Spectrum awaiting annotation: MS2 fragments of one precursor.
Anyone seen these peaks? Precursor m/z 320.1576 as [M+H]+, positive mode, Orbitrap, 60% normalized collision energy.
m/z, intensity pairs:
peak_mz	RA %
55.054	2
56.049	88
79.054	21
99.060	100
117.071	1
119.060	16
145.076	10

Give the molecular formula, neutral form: C17H19F2N3O. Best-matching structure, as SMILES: C1(C(=O)N2CC(n3cnc4ccccc43)C2)CCC(F)(F)CC1.
